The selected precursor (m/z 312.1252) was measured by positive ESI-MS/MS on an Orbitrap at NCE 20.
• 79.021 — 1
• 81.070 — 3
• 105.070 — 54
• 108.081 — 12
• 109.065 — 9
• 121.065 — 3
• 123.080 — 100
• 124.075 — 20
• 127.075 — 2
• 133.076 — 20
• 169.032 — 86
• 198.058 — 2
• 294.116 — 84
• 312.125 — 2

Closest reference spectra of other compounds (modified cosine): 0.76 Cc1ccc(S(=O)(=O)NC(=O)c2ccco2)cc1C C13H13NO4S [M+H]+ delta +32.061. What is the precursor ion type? [M+H]+. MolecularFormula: C15H21NO4S. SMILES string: Cc1ccc(C)c(S(=O)(=O)N2CCCC2CCC(=O)O)c1.
